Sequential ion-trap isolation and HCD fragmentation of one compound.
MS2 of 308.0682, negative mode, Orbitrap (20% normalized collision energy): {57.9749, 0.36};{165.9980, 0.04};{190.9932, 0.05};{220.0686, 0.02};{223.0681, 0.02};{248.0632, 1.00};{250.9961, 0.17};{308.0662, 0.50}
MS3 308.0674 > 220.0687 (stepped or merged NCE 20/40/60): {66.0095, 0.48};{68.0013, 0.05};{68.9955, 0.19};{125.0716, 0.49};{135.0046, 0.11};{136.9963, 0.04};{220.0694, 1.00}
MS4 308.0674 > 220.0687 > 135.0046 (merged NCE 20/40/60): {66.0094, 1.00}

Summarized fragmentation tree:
C11H13F3N3O2S- -(FH5O2S)-> C11H8F2N3-
Question: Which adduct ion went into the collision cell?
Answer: [M-H]-
Question: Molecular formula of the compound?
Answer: C11H14F3N3O2S
Question: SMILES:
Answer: CC(C)(C)C(=O)NC1(C(F)(F)F)N=C2SCCN2C1=O
